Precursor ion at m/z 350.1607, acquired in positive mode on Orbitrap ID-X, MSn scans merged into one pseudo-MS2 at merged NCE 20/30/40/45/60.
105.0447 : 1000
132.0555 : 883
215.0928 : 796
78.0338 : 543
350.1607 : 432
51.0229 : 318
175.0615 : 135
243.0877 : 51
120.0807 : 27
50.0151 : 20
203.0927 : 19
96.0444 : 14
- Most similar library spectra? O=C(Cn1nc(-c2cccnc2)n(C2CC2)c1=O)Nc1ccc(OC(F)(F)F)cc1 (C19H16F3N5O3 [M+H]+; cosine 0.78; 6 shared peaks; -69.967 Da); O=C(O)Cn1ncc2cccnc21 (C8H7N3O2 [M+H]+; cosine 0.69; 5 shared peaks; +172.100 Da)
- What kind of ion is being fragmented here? [M+H]+
- Which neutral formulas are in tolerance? C19H19N5O2 (-1.3 ppm), C9H25FN5O6P (+2.2 ppm), C14H19F4N5O (+2.4 ppm); 27 CHNOPSFCl formulas within 5 ppm
- Write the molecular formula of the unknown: C19H19N5O2
- Peak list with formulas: 243.0877 C12H11N4O2+, 215.0928 C11H11N4O+, 175.0615 C8H7N4O+, 78.0338 C5H4N+
- RDBE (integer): 13
- Connectivity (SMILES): Cc1ccccc1NC(=O)Cn1nc(-c2cccnc2)n(C2CC2)c1=O
